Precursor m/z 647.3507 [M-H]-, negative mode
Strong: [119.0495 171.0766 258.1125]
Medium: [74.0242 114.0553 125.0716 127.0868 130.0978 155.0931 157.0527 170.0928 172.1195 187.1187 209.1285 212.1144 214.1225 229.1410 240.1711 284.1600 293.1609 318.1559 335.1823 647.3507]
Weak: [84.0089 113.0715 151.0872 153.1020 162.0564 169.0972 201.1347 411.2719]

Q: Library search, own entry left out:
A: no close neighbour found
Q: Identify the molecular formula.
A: C30H48N8O8
Q: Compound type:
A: Organic Polymers > Polypeptides
Q: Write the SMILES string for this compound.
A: CC(C)CC(NC(=O)C(Cc1ccc(O)cc1)NC(=O)C(N)CCCN=C(N)N)C(=O)N1CCCC1C(=O)NC(C(=O)O)C(C)O
Q: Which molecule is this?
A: proctolin
Q: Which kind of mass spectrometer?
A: Orbitrap ID-X
Q: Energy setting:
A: stepped or merged NCE 20/45/60
